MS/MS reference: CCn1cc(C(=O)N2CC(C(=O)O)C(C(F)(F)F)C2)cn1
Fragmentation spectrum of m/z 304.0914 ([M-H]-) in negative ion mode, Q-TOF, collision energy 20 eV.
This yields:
ProductMz     int %     label
-----------------------------
  304.093       100 C12H13F3N3O3-
  120.057        77   C6H6N3-
  200.083        25 C11H10N3O-
  140.063        24
  150.068        17
  284.085        16 C12H12F2N3O3-
  220.089        15 C11H11FN3O-
  185.060        15
  138.067        10  C6H8N3O-
   92.026        10
   93.047         8
  244.074         7 C12H10N3O3-
CCS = 163.7
